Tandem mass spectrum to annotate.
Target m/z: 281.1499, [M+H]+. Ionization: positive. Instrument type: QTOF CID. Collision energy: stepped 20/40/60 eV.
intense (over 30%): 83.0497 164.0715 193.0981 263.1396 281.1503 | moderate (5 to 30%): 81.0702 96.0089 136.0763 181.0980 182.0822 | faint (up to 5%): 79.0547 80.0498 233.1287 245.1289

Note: [M+H]+ assumed; M = 281.1499 - 1.0073 = 280.1426 Da.
Filtering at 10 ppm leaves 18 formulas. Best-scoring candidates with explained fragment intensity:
C14H20N2O4 +1.1 ppm, 99%
C12H22F2N2OS +1.9 ppm, 53%
C11H21FN2O5 -3.0 ppm, 55%
C9H21ClN6O2 +4.2 ppm, 66%
C8H21N6O3P +4.8 ppm, 91%
Fragment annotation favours C14H20N2O4, with a +1.1 ppm error and RDBE of 6.
With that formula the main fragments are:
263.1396 C14H19N2O3+, loss of water (H2O)
245.1289 C14H17N2O2+, loss of two waters (H4O2)
193.0981 C10H13N2O2+, loss of C4H8O2
181.0980 C9H13N2O2+, loss of C5H8O2
164.0715 C9H10NO2+, loss of C5H11NO2
136.0763 C8H10NO+, loss of C6H11NO3
96.0089 C4H2NO2+, loss of C10H19NO2
83.0497 C5H7O+, loss of C9H14N2O3
Substructures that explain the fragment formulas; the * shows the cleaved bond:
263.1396 *C1(CNC(=O)c2coc(C3CCCC3)n2)CCOC1
193.0981 *CNC(=O)c1coc(C2CCCC2)n1
181.0980 *NC(=O)c1coc(C2CCCC2)n1
164.0715 *C(=O)c1coc(C2CCCC2)n1
On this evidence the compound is 2-cyclopentyl-N-[(3-hydroxyoxolan-3-yl)methyl]-1,3-oxazole-4-carboxamide (C14H20N2O4), SMILES O=C(NCC1(O)CCOC1)c1coc(C2CCCC2)n1.
